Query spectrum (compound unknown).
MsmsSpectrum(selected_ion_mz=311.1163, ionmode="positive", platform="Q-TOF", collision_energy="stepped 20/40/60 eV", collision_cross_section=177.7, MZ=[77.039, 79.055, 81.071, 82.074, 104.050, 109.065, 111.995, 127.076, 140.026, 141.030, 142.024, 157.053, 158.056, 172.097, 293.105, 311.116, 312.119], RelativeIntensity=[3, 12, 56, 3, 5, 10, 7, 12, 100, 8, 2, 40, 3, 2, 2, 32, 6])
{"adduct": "[M+H]+", "formula": "C15H19ClN2O3", "groups": "carboxylic acid; amide; pyridine; aryl chloride", "smiles": "CC(NC(=O)C1CCC(C(=O)O)CC1)c1ccc(Cl)cn1"}
